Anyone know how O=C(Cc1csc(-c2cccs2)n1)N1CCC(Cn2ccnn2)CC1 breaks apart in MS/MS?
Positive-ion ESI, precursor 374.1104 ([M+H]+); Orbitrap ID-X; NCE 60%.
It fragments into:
strong (>30%): 70.9947 98.0961 [C6H12N+] 179.9936 [C8H6NS2+]
medium (5-30%): 44.0493 [C2H6N+] 69.0695 [C5H9+] 110.0056 [C5H4NS+] 181.0014 [C8H7NS2+] 207.9889 [C9H6NOS2+]
